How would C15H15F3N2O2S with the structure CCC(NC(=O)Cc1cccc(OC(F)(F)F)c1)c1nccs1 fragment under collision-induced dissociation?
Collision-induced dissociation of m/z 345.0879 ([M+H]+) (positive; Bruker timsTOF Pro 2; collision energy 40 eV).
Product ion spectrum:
|idx|M/Z|Rel. Int.|
|-----|-----|-----|
|1|126.0375|100|
|2|175.0375|25|
|3|98.0063|16|
|4|86.0059|3|
|5|109.0451|2|
CCS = 172.2
